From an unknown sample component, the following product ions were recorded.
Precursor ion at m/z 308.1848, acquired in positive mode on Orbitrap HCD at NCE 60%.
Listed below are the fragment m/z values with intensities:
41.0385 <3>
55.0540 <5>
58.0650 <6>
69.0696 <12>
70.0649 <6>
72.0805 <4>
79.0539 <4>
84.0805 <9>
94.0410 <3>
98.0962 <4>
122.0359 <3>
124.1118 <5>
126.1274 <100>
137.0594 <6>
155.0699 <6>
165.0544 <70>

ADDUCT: [M+H]+
FORMULA: C17H25NO4
SMILES: COc1ccc(C(=O)OC(C)CN2CCCCC2)cc1OC
